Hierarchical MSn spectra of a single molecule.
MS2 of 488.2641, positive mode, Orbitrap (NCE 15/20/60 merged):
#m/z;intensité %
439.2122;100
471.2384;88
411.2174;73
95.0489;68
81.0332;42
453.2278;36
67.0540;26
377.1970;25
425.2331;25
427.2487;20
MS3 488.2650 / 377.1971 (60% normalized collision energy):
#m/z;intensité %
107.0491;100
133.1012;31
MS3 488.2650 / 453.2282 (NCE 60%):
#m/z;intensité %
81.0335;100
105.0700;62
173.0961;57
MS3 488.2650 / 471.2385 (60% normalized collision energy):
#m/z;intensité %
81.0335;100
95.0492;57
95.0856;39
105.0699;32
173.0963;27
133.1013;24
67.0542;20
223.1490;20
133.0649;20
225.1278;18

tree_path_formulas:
C27H38NO7+, minus C6H9NO gives C21H29O6+
C27H38NO7+, minus H5NO gives C27H33O6+
C27H38NO7+, minus H3N gives C27H35O7+
Which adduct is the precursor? [M+NH4]+
Q: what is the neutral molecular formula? C27H34O7
Name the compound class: Lipids and lipid-like molecules > Prenol lipids > Triterpenoids
Natural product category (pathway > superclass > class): Terpenoids; Triterpenoids
Predicted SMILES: C=C1C2CCC3(C)C(c4ccoc4)OC(=O)CC13OC1CC(=O)C(C)(C)C(CC(=O)OC)C12C
Name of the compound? Methyl angolensate
Where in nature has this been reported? Swietenia mahagoni, Khaya senegalensis, Entandrophragma angolense, among others
